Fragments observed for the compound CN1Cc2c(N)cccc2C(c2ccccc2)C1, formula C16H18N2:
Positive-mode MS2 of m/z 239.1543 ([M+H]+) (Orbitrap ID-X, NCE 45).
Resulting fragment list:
44.0493:100 C2H6N+, 91.0538:54 C7H7+, 106.0646:5 C7H8N+, 115.0537:8 C9H7+, 117.0569:5 C8H7N+, 118.0646:50 C8H8N+, 120.0803:8 C8H10N+, 130.0646:12 C9H8N+, 132.0804:10 C9H10N+, 178.0773:5 C14H10+, 179.0851:12 C14H11+, 181.0881:27 C13H11N+, 196.1116:15 C14H14N+, 239.1534:5 C16H19N2+
